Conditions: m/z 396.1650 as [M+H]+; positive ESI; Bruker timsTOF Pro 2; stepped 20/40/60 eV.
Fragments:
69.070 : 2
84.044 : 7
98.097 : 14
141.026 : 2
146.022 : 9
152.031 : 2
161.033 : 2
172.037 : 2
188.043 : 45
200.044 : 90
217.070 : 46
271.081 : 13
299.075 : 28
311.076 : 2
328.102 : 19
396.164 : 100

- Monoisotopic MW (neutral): 395.1569
- What's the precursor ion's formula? C18H21F3N5O2+
- Identify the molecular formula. C18H20F3N5O2
- DBE: 10
- Annotation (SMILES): c12ccc(C(F)(F)F)cn1c(CNC(=O)C1CC(=O)N(C3CCCC3)C1)nn2
